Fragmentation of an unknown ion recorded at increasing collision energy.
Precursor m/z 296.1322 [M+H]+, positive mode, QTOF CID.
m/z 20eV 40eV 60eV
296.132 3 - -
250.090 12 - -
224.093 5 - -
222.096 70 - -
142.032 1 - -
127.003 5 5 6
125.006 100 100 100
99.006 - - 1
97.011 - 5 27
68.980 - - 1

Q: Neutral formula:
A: C15H21NO3S
Q: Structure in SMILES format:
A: CCOC(=O)C1(NC(=O)c2sccc2C)CCCCC1
Q: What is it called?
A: ethyl 1-(3-methylthiophene-2-amido)cyclohexane-1-carboxylate
